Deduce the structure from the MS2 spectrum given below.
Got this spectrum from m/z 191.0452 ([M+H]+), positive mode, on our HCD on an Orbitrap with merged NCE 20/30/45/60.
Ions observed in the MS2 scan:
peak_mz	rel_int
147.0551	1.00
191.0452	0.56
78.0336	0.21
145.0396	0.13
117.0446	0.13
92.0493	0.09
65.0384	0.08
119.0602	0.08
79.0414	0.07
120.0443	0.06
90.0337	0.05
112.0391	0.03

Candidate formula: C9H6N2O3. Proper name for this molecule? 4-HYDROXY-1,6-NAPHTHYRIDINE-3-CARBOXYLIC ACID. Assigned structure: O=C(O)c1c[nH]c2ccncc2c1=O.
